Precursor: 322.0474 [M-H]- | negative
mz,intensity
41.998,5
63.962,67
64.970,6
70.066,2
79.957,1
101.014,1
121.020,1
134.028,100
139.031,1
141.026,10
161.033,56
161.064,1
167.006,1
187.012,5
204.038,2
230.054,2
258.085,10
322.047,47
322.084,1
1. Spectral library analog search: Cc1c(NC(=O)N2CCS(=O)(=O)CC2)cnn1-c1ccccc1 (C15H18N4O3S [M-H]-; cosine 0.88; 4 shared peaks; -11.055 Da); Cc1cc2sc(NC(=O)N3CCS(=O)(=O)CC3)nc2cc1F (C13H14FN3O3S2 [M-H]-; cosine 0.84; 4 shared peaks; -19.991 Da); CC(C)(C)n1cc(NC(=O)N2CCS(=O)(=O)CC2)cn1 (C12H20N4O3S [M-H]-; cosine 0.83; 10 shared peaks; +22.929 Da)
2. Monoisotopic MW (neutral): 323.0551
3. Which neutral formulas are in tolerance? C22H7F2N (+0.1 ppm), C11H12F3N3O3S (-1.5 ppm), C14H14NO6P (-3.7 ppm); 38 CHNOPSFCl formulas within 5 ppm
4. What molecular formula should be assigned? C11H12F3N3O3S
5. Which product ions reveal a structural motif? 41.998 = cyanate
6. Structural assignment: O=C(Nc1ccc(C(F)(F)F)nc1)N1CCS(=O)(=O)CC1
7. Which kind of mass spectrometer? Orbitrap ID-X
8. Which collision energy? stepped or merged NCE 20/30/60
